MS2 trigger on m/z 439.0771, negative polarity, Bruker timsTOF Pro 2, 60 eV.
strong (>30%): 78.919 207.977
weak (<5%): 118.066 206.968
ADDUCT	[M-H]-
FORMULA	C21H21BrN4O2
SMILES	Cc1c(Br)ccc2[nH]c(C(=O)NC(C)c3cccc(N4CCNC4=O)c3)cc12
